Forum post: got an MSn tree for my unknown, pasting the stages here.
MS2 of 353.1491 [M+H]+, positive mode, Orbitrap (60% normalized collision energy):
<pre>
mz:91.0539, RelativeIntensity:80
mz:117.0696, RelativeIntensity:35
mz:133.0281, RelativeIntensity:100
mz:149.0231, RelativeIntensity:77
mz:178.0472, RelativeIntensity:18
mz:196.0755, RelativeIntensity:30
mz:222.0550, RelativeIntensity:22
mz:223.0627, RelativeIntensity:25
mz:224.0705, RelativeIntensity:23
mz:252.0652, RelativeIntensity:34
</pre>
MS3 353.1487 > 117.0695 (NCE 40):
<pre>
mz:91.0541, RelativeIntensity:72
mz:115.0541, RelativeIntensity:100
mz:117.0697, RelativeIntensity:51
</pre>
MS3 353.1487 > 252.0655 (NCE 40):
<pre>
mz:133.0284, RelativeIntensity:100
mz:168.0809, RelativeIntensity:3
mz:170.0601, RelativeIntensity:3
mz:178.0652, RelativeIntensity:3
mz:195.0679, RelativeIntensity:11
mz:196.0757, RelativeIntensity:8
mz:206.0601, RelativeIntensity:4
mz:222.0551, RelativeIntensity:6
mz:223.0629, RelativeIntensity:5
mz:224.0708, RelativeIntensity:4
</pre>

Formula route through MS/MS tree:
C20H21N2O4+ -(C5H11NO)-> C15H10NO3+
{"formula": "C20H20N2O4", "smiles": "O=C(O)c1cccc(C(=O)Nc2cccc(C(=O)N3CCCCC3)c2)c1"}
